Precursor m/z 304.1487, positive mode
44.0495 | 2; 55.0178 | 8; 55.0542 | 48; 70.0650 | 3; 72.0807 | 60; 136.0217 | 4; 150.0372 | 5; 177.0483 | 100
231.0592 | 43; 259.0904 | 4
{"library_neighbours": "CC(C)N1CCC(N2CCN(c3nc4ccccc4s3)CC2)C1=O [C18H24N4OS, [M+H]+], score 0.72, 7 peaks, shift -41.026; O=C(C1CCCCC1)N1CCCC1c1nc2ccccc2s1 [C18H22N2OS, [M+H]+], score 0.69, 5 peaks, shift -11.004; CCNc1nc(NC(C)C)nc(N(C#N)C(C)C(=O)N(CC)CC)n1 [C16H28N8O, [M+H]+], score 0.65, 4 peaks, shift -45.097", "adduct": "[M+H]+", "candidate_formulas": "C12H24ClF2NO3 (+0.5 ppm), C11H16F3N7 (-1.7 ppm), C16H21N3OS (+2.9 ppm), C21H18FN (-3.0 ppm); 14 CHNOPSFCl formulas within 5 ppm", "formula": "C16H21N3OS", "precursor_ion": "C16H22N3OS+", "groups": "amide, tertiary amine, benzene ring, thiazole", "smiles": "CN(C)CCN(C(=O)C1CCC1)c1nc2ccccc2s1", "instrument": "Orbitrap ID-X", "collision_energy": "60% (normalized)"}
